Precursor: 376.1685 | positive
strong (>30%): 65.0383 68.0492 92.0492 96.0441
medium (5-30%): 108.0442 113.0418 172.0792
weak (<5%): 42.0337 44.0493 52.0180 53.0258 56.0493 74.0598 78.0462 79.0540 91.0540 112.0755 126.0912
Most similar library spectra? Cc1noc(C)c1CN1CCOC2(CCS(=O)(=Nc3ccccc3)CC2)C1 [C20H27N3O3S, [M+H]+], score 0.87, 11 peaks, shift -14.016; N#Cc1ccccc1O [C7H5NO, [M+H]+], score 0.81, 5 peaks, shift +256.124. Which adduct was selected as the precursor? [M+H]+. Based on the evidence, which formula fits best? C19H25N3O3S. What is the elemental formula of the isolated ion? C19H26N3O3S+. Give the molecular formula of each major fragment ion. 92.0492 C6H6N+, 68.0492 C4H6N+, 65.0383 C5H5+. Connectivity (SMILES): C12(CCS(=O)(=Nc3ccccc3)CC1)CN(Cc1conc1C)CCO2. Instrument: Orbitrap ID-X. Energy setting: NCE 60%.
